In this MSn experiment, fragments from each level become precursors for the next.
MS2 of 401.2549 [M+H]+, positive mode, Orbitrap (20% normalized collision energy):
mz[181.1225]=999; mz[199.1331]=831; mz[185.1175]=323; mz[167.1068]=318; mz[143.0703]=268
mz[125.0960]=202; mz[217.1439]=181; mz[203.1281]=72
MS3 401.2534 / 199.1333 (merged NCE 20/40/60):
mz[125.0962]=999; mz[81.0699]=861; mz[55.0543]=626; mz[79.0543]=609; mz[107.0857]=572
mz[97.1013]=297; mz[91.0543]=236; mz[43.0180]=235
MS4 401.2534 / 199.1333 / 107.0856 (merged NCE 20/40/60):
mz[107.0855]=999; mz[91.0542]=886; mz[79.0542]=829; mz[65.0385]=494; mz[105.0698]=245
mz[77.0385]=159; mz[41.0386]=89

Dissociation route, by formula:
C21H37O7+, minus C10H18O4 gives C11H19O3+, minus C3H8O3 gives C8H11+
FORMULA: C21H36O7
NP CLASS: Polyketides / Polyethers / Macrotetrolides
NAME: Bonactin
SMILES: CCC(O)CC1CCC(C(C)C(=O)OC(C)CC2CCC(C(C)C(=O)O)O2)O1
